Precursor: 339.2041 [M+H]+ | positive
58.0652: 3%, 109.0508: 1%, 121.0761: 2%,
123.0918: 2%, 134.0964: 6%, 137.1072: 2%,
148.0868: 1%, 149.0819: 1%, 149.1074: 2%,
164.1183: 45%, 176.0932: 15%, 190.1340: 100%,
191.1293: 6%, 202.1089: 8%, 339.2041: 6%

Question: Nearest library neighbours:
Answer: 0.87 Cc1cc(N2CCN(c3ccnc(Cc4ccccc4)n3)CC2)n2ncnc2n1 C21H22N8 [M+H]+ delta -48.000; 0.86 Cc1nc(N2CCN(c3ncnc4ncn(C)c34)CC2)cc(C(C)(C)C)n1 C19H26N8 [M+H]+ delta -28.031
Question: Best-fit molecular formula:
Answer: C17H22N8
Question: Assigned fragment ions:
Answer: 190.1340 C11H16N3+; 176.0932 C8H10N5+; 164.1183 C9H14N3+
Question: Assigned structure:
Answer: Cc1cc(N2CCN(c3nc(C)nc(C)c3C)CC2)n2ncnc2n1
Question: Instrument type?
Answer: Orbitrap ID-X
Question: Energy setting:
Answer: NCE 45
